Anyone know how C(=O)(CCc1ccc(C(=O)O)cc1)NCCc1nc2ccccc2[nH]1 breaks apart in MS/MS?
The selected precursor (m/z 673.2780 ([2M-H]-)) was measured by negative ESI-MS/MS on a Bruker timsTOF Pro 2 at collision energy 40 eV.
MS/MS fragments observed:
160.088 12 C9H10N3-
175.040 2 C10H7O3-
292.147 8 C18H18N3O-
336.136 100 C19H18N3O3-
Ion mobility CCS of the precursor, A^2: 252.1
